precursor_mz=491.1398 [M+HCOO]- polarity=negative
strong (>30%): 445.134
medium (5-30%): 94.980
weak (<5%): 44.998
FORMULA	C24H22N4O3S
FRAGMENTS	445.134 C24H21N4O3S-
NAME	4-ACETAMIDO-N-[(6-ETHYL-5-OXO-5,6-DIHYDROPYRIDO[2,3-B][1,5]BENZOTHIAZEPIN-9-YL)METHYL]BENZAMIDE
SMILES	CCN1C(=O)c2cccnc2Sc2cc(CNC(=O)c3ccc(NC(C)=O)cc3)ccc21
INSTRUMENT	Orbitrap ID-X
COLLISION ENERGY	NCE 15
